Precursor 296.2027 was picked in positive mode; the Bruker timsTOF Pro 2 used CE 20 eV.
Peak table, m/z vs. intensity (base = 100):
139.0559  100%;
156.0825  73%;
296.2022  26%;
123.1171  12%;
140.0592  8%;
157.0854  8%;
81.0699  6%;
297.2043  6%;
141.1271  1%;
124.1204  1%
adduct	[M+H]+
formula	C17H26FNO2
fragments	156.0825 C8H11FNO+, 139.0559 C8H8FO+, 123.1171 C9H15+, 81.0699 C6H9+
smiles	COc1ccc(F)c(CNC(C)(CO)C2CCCCC2)c1
